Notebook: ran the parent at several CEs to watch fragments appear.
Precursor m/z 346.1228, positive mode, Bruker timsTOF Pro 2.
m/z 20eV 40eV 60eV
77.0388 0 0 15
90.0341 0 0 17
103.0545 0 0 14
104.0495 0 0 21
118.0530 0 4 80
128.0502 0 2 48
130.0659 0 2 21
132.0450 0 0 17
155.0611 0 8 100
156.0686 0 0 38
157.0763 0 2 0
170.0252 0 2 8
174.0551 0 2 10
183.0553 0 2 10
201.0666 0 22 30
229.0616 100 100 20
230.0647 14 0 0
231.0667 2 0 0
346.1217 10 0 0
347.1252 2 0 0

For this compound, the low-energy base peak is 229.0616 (C12H9N2O3+) and the high-energy base peak is 155.0611 (C10H7N2+).
ADDUCT	[M+H]+
FRAGMENTS	229.0616 C12H9N2O3+, 201.0666 C11H9N2O2+, 183.0553 C11H7N2O+, 155.0611 C10H7N2+, 132.0450 C8H6NO+, 130.0659 C9H8N+, 128.0502 C9H6N+, 104.0495 C7H6N+
FORMULA	C17H19N3O3S
NAME	5-methyl-1-[4-(2-methylthiomorpholine-4-carbonyl)phenyl]-1H-pyrazole-4-carboxylic acid
SMILES	Cc1c(C(=O)O)cnn1-c1ccc(C(=O)N2CCSC(C)C2)cc1
